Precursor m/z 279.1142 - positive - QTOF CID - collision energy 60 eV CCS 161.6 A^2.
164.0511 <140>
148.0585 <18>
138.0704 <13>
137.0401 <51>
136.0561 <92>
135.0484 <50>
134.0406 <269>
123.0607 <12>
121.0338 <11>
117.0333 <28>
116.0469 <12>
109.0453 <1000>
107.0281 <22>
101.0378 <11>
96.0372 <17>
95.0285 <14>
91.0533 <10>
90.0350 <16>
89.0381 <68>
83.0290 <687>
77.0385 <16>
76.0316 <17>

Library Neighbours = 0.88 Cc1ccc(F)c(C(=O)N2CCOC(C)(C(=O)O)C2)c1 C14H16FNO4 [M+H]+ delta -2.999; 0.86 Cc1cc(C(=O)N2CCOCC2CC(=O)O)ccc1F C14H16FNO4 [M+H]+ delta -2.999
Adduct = [M+H-CH3OH]+
Candidate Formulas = C15H19FN2O4 (+0.8 ppm), C16H15FN6 (-3.5 ppm), C10H23ClN6OS (-3.6 ppm), C14H24ClFO4 (-5.1 ppm), C10H22N4O5S (+6.6 ppm); 38 CHNOPSFCl formulas within 10 ppm
Formula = C15H19FN2O4
Smiles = COC(=O)c1cc(F)c(C)c(NCC(=O)N2CCOCC2)c1
